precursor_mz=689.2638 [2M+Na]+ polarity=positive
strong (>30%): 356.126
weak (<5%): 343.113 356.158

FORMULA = C16H20ClN5O
INSTRUMENT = Bruker timsTOF Pro 2
COLLISION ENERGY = 40 eV
CCS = 253.2
